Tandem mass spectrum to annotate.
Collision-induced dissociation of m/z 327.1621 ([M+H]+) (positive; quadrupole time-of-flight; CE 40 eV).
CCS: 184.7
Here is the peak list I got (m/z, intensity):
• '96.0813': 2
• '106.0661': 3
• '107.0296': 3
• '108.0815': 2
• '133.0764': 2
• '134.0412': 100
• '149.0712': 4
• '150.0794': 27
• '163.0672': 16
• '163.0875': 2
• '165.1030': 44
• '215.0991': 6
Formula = C18H19FN4O
Smiles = Cc1nnc(C2CC23CCN(Cc2cc(C#N)ccc2F)CC3)o1
